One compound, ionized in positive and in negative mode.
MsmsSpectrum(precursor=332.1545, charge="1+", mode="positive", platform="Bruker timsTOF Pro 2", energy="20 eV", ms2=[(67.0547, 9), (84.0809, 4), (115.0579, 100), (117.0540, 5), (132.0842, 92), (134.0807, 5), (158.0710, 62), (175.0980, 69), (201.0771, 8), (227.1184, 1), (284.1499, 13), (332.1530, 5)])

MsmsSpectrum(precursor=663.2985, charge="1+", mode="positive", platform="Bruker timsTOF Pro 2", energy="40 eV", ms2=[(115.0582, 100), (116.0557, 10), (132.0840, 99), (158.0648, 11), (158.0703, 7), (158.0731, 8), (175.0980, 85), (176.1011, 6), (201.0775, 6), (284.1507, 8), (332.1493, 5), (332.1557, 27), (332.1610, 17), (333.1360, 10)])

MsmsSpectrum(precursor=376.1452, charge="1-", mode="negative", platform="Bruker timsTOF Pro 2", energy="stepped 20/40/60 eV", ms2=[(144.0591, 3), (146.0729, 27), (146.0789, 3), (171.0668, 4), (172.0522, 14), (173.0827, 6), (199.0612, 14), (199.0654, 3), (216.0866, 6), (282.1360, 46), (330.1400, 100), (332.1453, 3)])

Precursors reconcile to 331.1472 from 332.1545 as [M+H]+; 331.1456 from 663.2985 as [2M+H]+; 331.1470 from 376.1452 as [M+HCOO]-.
Elemental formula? C16H21N5OS. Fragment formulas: from the [M+H]+ precursor, 284.1499 C15H18N5O+; 175.0980 C9H11N4+; 158.0710 C9H8N3+; 132.0842 C6H14NS+; 115.0579 C6H11S+. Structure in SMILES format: CSC1CCCC1NC(=O)NCc1cccc(-n2cncn2)c1.
